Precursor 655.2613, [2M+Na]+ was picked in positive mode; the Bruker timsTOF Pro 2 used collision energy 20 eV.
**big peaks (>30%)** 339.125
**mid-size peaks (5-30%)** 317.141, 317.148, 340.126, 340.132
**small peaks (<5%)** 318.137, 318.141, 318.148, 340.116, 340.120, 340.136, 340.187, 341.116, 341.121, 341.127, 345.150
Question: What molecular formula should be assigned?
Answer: C16H20N4OS
Question: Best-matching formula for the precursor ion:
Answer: C32H40N8NaO2S2+
